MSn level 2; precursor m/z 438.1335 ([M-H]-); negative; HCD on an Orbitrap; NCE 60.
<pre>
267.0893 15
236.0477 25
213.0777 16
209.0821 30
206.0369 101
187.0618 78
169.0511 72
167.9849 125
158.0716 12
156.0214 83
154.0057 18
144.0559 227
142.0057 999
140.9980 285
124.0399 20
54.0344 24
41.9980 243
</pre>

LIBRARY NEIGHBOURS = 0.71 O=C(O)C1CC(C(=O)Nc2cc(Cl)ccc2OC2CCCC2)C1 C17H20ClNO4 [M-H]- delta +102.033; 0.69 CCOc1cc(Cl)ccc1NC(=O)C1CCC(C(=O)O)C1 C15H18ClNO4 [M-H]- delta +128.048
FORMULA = C22H22ClN5O3
FRAGMENTS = 187.0618 C9H7N4O-; 156.0214 C7H7ClNO-; 41.9980 CNO-
DIAGNOSTIC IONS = 41.9980 = cyanate
RDBE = 14
GROUPS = amide; methoxy; benzene ring; pyridine; piperidine; pyrazole; aryl chloride
NAME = N-(5-CHLORO-2-METHOXYPHENYL)-1-[5-(PYRIDIN-2-YL)-1H-PYRAZOLE-3-CARBONYL]PIPERIDINE-3-CARBOXAMIDE
SMILES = COc1ccc(Cl)cc1NC(=O)C1CCCN(C(=O)c2cc(-c3ccccn3)n[nH]2)C1
